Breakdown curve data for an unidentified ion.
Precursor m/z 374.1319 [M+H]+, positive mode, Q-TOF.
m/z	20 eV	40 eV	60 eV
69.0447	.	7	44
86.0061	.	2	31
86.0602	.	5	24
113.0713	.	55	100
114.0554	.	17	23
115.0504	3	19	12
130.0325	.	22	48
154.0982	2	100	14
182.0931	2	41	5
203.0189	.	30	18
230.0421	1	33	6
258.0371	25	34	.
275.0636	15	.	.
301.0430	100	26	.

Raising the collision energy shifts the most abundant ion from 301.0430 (C10H13N4O3S2+) to 113.0713 (C5H9N2O+).
FORMULA: C14H23N5O3S2
NAME: 3-tert-butyl-1-(2-{[5-(morpholin-4-yl)-1,3,4-thiadiazol-2-yl]sulfanyl}propanoyl)urea
SMILES: CC(Sc1nnc(N2CCOCC2)s1)C(=O)NC(=O)NC(C)(C)C
